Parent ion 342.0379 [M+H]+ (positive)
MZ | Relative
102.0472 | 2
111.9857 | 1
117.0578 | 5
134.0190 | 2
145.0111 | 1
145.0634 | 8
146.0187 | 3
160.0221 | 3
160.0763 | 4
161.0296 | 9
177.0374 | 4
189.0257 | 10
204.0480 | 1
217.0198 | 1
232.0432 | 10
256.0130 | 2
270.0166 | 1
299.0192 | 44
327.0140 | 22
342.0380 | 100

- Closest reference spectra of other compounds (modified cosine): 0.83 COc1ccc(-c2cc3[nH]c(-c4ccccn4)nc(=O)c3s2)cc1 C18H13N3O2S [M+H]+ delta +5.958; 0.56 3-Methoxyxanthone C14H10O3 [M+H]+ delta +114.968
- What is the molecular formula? C16H11N3O2S2
- Peak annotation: 327.0140 C15H9N3O2S2+
- Annotation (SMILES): COc1ccc(-c2cc3nc(-c4nccs4)[nH]c(=O)c3s2)cc1
- MS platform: Bruker timsTOF Pro 2
- Collision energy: stepped 20/40/60 eV
